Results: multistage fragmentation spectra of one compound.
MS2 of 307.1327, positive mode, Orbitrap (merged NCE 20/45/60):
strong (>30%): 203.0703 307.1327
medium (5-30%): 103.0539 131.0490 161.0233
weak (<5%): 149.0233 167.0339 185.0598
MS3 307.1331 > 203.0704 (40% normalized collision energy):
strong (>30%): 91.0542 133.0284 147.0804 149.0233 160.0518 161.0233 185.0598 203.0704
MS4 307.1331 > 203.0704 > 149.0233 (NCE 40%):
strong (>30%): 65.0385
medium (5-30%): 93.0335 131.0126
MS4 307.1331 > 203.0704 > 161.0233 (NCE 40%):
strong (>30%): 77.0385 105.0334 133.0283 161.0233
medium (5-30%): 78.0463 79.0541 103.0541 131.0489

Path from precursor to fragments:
C20H19O3+ -(C8H8)-> C12H11O3+ -(C4H6)-> C8H5O3+
C20H19O3+ -(C8H8)-> C12H11O3+ -(C3H6)-> C9H5O3+
{"adduct": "[M+H]+", "formula": "C20H18O3", "class": "Linear 1,3-diarylpropanoids / Chalcones and dihydrochalcones", "np_class": "Shikimates and Phenylpropanoids > Flavonoids", "smiles": "CC1(C)C=Cc2c(ccc(C(=O)C=Cc3ccccc3)c2O)O1", "name": "lonchocarpin", "reported_from": "Pongamia pinnata, Lonchocarpus sericeus, Lonchocarpus guatemalensis, Lonchocarpus cultratus"}
